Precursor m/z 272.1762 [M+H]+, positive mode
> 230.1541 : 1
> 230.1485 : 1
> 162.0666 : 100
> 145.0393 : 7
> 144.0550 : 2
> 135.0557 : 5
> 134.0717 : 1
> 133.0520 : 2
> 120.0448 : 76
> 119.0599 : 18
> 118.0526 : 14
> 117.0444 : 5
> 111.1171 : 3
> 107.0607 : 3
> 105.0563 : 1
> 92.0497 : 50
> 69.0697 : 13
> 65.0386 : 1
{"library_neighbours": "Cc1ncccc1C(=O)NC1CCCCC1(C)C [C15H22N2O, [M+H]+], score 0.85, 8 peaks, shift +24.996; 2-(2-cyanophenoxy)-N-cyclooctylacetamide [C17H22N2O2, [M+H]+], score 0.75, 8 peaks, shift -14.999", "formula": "C16H21N3O", "fragments": "162.0666 C8H8N3O+, 119.0599 C7H7N2+, 118.0526 C7H6N2+, 92.0497 C6H6N+, 69.0697 C5H9+", "rdbe": "8", "name": "N-[3-(1,3,4-oxadiazol-2-yl)phenyl]cyclooctanamine", "smiles": "n1coc(-c2cccc(NC3CCCCCCC3)c2)n1", "instrument": "Bruker timsTOF Pro 2", "collision_energy": "40 eV", "ccs": "170.2"}
